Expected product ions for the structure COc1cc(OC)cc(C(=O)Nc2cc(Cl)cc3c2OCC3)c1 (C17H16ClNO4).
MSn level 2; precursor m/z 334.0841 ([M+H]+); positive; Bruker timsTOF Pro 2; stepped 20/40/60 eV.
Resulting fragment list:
m/z 334.0850 : 96 | 316.0742 : 17 | 258.0322 : 4 | 196.0167 : 4 | 165.0551 : 100 | 139.0758 : 15 | 137.0602 : 47 | 133.0529 : 3 | 125.0157 : 6 | 124.0527 : 9 | 122.0367 : 56 | 109.0650 : 6 | 107.0498 : 13 | 107.0133 : 13 | 94.0421 : 7 | 92.0262 : 6 | 89.0396 : 2 | 79.0550 : 3 | 79.0185 : 5 | 77.0393 : 20
Collision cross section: 179.6
